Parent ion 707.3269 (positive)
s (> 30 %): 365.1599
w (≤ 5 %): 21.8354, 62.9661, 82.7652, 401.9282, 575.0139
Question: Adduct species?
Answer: [2M+Na]+
Question: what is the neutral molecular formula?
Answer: C18H22N4O3
Question: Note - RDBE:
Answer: 10
Question: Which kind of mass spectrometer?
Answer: Bruker timsTOF Pro 2
Question: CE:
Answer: 20 eV
Question: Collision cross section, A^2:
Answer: 283.1
